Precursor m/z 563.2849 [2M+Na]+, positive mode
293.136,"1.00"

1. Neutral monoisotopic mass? 270.1481
2. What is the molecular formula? C15H18N4O
3. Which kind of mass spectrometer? Bruker timsTOF Pro 2
4. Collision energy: stepped 20/40/60 eV
5. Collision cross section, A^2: 246.2
